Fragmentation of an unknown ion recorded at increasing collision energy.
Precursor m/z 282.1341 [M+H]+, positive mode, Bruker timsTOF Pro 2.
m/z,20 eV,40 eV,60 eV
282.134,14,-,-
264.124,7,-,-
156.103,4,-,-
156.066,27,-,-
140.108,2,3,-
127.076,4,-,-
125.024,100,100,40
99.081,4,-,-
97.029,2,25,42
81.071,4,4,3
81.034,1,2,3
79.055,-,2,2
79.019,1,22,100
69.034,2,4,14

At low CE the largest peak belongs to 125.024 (C6H5O3+); by high CE, 79.019 (C5H3O+) is largest.
Question: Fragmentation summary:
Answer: 156.066 C7H10NO3+, 125.024 C6H5O3+, 97.029 C5H5O2+, 79.019 C5H3O+, 69.034 C4H5O+
Question: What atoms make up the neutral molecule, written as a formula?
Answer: C14H19NO5
Question: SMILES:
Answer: CCC1OCCC1C(=O)N(C)Cc1ccc(C(=O)O)o1
